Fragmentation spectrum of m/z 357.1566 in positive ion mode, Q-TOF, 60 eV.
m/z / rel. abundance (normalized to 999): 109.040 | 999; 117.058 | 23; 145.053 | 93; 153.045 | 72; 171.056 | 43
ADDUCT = [M+H]+
FORMULA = C18H20N4O4
SMILES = c1cc(NC(=O)c2cnn(C)c2)cc(C(=O)N2CCCCC2C(=O)O)c1
NAME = 1-[3-(1-methyl-1H-pyrazole-4-amido)benzoyl]piperidine-2-carboxylic acid
